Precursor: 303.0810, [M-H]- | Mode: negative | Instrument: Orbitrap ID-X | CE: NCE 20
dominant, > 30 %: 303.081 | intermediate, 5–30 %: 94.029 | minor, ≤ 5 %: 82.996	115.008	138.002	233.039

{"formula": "C15H16N2O3S", "smiles": "O=C(NCc1cccs1)c1ccnc(OC2CCOC2)c1"}
